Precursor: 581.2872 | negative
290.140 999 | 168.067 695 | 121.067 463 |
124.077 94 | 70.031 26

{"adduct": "[2M-H]-", "neutral_mass": "291.1471", "formula": "C16H21NO4", "precursor_ion": "C32H41N2O8-", "groups": "carboxylic acid; amide; benzene ring; pyrrolidine", "smiles": "Cc1cccc(OCCC(=O)N2CCC(C(=O)O)C2)c1C", "instrument": "Bruker timsTOF Pro 2", "collision_energy": "20/40/60 eV combined", "ccs": "241.3"}
